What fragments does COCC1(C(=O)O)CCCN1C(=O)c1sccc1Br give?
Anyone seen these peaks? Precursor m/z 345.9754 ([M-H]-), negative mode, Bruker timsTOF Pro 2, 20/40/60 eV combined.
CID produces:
INTENSE (over 30%) | 78.9194 [Br-] 190.0337 [C10H8NOS-] 269.9593 [C10H9BrNOS-]
MODERATE (5 to 30%) | 160.9062 [C4H2BrS-] 218.9133 345.9759 [C12H13BrNO4S-]
FAINT (up to 5%) | 79.9741 [C4S-] 107.9677 [C5OS-]
